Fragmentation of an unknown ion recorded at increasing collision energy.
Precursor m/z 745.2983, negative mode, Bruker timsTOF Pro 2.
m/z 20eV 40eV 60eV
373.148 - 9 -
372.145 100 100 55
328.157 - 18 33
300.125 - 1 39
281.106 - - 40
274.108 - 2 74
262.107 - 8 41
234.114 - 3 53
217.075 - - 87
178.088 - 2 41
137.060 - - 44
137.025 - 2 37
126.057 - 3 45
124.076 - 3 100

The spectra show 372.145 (C20H22NO6-) as the strongest signal at low energy, with 124.076 (C7H10NO-) taking its place at high energy.
Question: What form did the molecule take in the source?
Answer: [2M-H]-
Question: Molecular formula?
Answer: C20H23NO6
Question: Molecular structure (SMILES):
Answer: CCOc1cccc2c1OCC(C(=O)N(C)Cc1cc(C(=O)O)c(C)o1)C2
